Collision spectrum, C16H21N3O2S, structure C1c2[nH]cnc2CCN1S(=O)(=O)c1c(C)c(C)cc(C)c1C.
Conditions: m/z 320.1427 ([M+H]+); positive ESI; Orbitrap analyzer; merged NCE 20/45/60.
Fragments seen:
peak_mz,int,label
91.0539,0.022,
94.0523,0.565,C5H6N2+
95.0602,0.067,C5H7N2+
96.0680,0.047,C5H8N2+
105.0696,0.085,
122.0711,0.068,C6H8N3+
123.0790,0.075,C6H9N3+
133.1010,0.419,C10H13+
151.1117,0.126,
161.1073,0.045,
227.1545,0.040,
320.1426,1.000,C16H22N3O2S+
